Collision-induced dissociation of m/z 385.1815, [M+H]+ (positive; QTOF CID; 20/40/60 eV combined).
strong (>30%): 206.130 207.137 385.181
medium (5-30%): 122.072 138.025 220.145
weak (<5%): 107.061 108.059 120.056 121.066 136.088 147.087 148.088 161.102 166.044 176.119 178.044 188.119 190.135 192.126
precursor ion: C19H25N6OS+
formula: C19H24N6OS
groups: alcohol; aniline nitrogen; pyridine; piperidine; pyrazole; thiazole
smiles: Cn1cc(-c2csc(CNc3ccc(N4CCC(CO)CC4)cn3)n2)cn1
